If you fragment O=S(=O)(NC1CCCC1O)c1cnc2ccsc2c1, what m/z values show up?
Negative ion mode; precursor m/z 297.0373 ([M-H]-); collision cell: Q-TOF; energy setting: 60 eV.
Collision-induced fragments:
77.966 20
79.982 7
98.061 11
134.007 100
149.018 74
150.002 11
212.979 13
